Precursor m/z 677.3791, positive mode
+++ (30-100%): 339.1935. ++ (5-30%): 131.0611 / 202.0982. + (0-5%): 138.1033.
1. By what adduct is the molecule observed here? [2M+H]+
2. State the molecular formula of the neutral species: C18H22N6O
3. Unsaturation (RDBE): 11
4. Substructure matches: amide; benzene ring; pyrazole
5. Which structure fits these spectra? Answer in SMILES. CC(C)c1nnc2n1CCN(C(=O)Cn1ncc3ccccc31)C2C
6. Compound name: 2-(1H-indazol-1-yl)-1-[8-methyl-3-(propan-2-yl)-5H,6H,7H,8H-[1,2,4]triazolo[4,3-a]pyrazin-7-yl]ethan-1-one
7. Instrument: Bruker timsTOF Pro 2
8. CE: stepped 20/40/60 eV
9. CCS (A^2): 253.1
